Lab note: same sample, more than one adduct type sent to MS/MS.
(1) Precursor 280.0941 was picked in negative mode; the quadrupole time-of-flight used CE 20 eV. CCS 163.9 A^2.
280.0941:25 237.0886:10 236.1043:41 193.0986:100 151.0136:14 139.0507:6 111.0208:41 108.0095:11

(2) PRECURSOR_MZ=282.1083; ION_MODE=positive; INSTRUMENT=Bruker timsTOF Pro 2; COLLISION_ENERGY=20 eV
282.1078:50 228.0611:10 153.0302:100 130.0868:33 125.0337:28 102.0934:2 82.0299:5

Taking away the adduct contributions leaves 281.1014 from 280.0941 as [M-H]-; 281.1010 from 282.1083 as [M+H]+.
Formula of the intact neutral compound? C12H15N3O5. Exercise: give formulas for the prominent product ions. from the [M-H]- precursor, 236.1043 C11H14N3O3-; 151.0136 C6H3N2O3-; 111.0208 C4H3N2O2-; 108.0095 C5H2NO2-. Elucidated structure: n1(CC(=O)N(CC(=O)O)CC2CC2)ccc(=O)[nH]c1=O.
